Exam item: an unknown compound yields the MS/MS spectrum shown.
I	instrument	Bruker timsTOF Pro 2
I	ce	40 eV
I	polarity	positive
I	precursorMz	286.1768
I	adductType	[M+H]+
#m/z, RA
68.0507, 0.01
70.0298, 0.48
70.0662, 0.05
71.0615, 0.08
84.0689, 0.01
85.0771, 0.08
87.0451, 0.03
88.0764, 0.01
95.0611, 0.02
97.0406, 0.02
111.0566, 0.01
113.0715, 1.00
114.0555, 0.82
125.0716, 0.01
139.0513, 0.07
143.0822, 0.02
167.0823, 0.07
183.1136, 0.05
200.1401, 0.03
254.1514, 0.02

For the [M+H]+ case the neutral comes to 286.1768 - 1.0073 = 285.1695 Da.
At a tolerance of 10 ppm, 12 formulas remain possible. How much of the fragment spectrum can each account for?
C13H23N3O4 +2.3 ppm, 74%
C11H25F2N3OS +3.1 ppm, 2%
C8H24ClN7O2 +5.3 ppm, 3%
C11H20FN7O -6.4 ppm, 36%
The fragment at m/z 139.0513 argues against C11H20FN7O, since only C13H23N3O4 gives a fit, namely C6H7N2O2+.
Selected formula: C13H23N3O4 (error +2.3 ppm, RDBE 4).
Main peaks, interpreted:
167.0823 C8H11N2O2+, loss of C5H13NO2
139.0513 C6H7N2O2+, loss of C7H17NO2
114.0555 C5H8NO2+, loss of C8H16N2O2
113.0715 C5H9N2O+, loss of C8H15NO3
85.0771 C4H9N2+, loss of C9H15NO4
71.0615 C3H7N2+, loss of C10H17NO4
70.0298 C3H4NO+, loss of C10H20N2O3
These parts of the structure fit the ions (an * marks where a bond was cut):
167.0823 *CCC(=O)N1CCN(C(*)=O)CC1
139.0513 *C(=O)N1CCN(C(*)=O)CC1
114.0555 *C(=O)N1CCOCC1
85.0771 *N1CCN(*)CC1
Compound: C(=O)(CCOC)N1CCN(C(=O)N2CCOCC2)CC1; Formula: C13H23N3O4
